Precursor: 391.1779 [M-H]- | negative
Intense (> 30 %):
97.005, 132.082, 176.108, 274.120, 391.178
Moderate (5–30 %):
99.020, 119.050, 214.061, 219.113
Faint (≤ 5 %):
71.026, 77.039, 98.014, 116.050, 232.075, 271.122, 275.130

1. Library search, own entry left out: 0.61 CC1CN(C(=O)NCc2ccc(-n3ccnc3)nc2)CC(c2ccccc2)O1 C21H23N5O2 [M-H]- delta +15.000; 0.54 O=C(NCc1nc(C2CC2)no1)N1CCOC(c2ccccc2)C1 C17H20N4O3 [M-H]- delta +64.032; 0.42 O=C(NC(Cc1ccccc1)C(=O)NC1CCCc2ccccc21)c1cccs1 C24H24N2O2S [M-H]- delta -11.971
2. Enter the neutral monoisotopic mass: 392.1848
3. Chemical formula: C22H24N4O3
4. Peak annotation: 274.120 C14H16N3O3-; 219.113 C12H15N2O2-; 214.061 C11H8N3O2-; 176.108 C11H14NO-; 132.082 C9H10N-; 119.050 C8H7O-; 116.050 C8H6N-; 71.026 C2H3N2O-
5. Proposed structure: CC1CN(C(=O)NCc2nc(Cc3ccccc3)no2)CC(c2ccccc2)O1
6. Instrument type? Bruker timsTOF Pro 2
7. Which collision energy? stepped 20/40/60 eV
8. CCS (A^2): 202.2
